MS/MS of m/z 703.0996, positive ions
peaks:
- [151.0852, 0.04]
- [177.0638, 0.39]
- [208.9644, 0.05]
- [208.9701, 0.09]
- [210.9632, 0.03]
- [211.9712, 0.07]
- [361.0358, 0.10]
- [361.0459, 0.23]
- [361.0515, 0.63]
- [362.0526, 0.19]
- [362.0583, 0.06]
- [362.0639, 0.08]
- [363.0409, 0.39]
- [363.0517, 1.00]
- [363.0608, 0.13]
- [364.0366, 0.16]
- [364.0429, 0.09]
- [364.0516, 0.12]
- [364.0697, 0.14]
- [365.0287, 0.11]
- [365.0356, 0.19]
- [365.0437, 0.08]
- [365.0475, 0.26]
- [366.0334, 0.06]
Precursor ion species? [2M+Na]+. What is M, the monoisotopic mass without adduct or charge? 340.0535. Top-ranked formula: C13H17BrN4O2. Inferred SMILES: Cc1nc(NC(=O)NCC(=O)NCC2CC2)ccc1Br. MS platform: Bruker timsTOF Pro 2. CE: 40 eV. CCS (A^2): 251.3.
